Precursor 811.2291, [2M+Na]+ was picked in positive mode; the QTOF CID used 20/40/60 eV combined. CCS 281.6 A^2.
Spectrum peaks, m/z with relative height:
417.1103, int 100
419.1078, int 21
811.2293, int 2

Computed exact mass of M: 394.1197
Best-fit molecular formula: C21H19ClN4O2
